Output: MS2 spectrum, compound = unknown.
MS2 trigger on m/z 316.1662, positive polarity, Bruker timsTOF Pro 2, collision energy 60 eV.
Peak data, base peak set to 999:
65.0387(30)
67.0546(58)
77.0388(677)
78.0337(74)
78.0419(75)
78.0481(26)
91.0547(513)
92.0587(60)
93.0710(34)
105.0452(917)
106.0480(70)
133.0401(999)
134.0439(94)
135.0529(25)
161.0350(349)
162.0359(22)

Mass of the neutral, [M+H]+ basis: 316.1662 - 1.0073 = 315.1589 Da
We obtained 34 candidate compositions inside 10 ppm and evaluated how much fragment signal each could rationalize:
C17H21N3O3 +2.0 ppm, 91%
C11H22N7O2P +5.3 ppm, 83%
C10H18FN9O2 +6.9 ppm, 84%
C12H19F2N7O -9.5 ppm, 83%
C17H21N3O3 is favoured by the fragmentation data (+2.0 ppm; RDBE 9).
Fragment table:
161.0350 C8H5N2O2+, loss of C9H17NO
133.0401 C7H5N2O+, loss of C10H17NO2
105.0452 C6H5N2+, loss of C11H17NO3
93.0710 C7H9+, loss of C10H13N3O3
91.0547 C7H7+, loss of C10H15N3O3
77.0388 C6H5+, loss of C11H17N3O3; phenyl
67.0546 C5H7+, loss of C12H15N3O3
Product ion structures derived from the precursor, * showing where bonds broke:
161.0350 *C(=O)c1ccc2[nH]c(=O)[nH]c2c1
133.0401 *c1ccc2[nH]c(=O)[nH]c2c1
93.0710 *C1CC(*)C12CCC2
91.0547 *C1CC(*)C12CCC2
So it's C1CCC12C(NC(=O)c1ccc3[nH]c(=O)[nH]c3c1)CC2OCC, which fits C17H21N3O3.
